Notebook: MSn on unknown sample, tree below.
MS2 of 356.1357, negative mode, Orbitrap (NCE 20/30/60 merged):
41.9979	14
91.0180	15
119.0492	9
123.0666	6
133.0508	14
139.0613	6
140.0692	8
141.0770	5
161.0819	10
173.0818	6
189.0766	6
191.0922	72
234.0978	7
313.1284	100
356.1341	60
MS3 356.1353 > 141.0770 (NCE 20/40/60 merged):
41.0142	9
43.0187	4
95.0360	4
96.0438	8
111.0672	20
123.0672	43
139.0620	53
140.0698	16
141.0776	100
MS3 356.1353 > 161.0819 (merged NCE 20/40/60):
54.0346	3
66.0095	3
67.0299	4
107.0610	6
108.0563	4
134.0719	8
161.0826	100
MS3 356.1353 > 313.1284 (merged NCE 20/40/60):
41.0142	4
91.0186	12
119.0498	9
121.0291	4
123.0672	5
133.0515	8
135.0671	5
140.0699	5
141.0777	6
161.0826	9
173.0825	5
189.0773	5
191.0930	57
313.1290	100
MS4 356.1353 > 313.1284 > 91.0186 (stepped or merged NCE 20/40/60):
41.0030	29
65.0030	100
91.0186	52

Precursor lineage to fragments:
C17H18N5O4- -(CHNO)-> C16H17N4O3- -(C10H14N4O2)-> C6H3O-
- Name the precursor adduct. [M-H]-
- Formula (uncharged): C17H19N5O4
- Connectivity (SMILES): CC1=C(C(N)=O)C(c2ccc3c(c2)OCO3)n2nc(CCCO)nc2N1
